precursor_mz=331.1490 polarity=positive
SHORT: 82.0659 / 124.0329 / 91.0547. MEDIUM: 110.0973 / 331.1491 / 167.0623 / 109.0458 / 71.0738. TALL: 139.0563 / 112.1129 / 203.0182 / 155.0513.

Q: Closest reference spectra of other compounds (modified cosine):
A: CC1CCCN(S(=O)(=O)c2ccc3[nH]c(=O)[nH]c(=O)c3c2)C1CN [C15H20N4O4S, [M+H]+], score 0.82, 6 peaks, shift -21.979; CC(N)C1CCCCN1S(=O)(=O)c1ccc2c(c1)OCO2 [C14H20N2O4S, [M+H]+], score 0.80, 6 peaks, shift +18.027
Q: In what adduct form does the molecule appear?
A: [M+H]+
Q: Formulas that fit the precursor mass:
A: C15H23FN2O3S (+1.2 ppm), C15H26N2O2S2 (-5.6 ppm), C23H22S (-7.6 ppm), C12H27FN2O3S2 (-9.1 ppm), C20H23ClO2 (+9.3 ppm); 59 CHNOPSFCl formulas within 10 ppm
Q: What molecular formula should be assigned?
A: C15H23FN2O3S
Q: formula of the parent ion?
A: C15H24FN2O3S+
Q: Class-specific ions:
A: 109.0458 = fluorobenzyl
Q: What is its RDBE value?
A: 5
Q: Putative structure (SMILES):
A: COc1ccc(S(=O)(=O)NC2CCC(N(C)C)C2)c(C)c1F
Q: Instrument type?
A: Bruker timsTOF Pro 2
Q: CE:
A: 40 eV
Q: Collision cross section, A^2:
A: 173.6
